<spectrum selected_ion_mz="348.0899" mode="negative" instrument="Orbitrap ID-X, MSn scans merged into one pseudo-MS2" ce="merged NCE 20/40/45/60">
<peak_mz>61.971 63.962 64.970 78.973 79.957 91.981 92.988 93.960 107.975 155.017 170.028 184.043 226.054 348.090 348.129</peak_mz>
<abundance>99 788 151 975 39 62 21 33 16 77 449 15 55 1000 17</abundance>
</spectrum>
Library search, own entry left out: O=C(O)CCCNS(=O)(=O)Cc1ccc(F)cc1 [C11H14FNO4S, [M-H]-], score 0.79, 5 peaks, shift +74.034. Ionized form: [M-H]-. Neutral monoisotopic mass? 349.0984. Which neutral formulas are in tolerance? C12H26Cl2NO4P (-1.4 ppm), C17H19NO5S (-3.5 ppm), C15H13F2N5O3 (-4.2 ppm); 45 CHNOPSFCl formulas within 5 ppm. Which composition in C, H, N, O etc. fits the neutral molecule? C17H19NO5S. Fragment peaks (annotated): 170.028 C7H8NO2S-; 78.973 HNO2S-; 64.970 HO2S-; 63.962 O2S-; 61.971 NOS-. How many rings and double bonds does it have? 9. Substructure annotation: alcohol; sulfonamide; benzene ring. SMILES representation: CC(O)(CNS(=O)(=O)Cc1ccccc1)c1ccc2c(c1)OCO2.
